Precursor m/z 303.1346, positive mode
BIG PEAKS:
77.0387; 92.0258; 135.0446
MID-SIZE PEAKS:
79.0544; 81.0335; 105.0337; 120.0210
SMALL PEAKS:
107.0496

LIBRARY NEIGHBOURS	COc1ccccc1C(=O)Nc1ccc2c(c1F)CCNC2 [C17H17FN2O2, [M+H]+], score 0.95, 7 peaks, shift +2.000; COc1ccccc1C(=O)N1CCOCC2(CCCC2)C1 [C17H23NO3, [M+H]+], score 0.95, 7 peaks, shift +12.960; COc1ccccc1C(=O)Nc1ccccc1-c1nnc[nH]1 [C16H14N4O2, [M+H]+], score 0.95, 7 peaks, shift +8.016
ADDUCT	[M+H]+
FORMULA	C16H18N2O4
FRAGMENTS	135.0446 C8H7O2+, 120.0210 C7H4O2+, 105.0337 C7H5O+, 92.0258 C6H4O+, 81.0335 C5H5O+, 79.0544 C6H7+, 77.0387 C6H5+
RDBE	9
SMILES	COc1ccccc1C(=O)NCCC(=O)NCc1ccco1
INSTRUMENT	Bruker timsTOF Pro 2
COLLISION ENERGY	60 eV
CCS	174.1
